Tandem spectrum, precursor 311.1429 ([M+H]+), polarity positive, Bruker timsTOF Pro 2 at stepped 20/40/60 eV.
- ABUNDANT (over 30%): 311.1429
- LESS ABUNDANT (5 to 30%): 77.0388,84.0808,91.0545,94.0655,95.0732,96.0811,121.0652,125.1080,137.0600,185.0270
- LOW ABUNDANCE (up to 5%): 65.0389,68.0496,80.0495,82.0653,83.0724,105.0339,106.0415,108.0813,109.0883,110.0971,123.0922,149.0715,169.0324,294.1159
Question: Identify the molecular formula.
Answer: C15H22N2O3S
Question: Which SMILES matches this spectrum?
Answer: COc1ccc(S(=O)(=O)N2CCCC3CNCC32)cc1C
